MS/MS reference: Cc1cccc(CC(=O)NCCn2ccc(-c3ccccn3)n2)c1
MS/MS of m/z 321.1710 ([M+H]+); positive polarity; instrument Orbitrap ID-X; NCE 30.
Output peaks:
picco 105.0698: 6.1; picco 146.0711: 9.5;
picco 176.1070: 100.0; picco 189.1134: 20.1;
picco 321.1732: 6.6
